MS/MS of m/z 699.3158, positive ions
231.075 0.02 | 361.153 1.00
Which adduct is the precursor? [2M+Na]+. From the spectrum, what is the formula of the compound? C20H22N2O3. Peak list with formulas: 361.153 C20H22N2NaO3+. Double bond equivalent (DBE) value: 11. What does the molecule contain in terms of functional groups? amide, methoxy, benzene ring. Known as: 2-[(2-methoxyphenyl)formamido]-N-(2-methyl-2,3-dihydro-1H-inden-1-yl)acetamide. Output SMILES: COc1ccccc1C(=O)NCC(=O)NC1c2ccccc2CC1C. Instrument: Bruker timsTOF Pro 2. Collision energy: 60 eV. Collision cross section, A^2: 263.2.
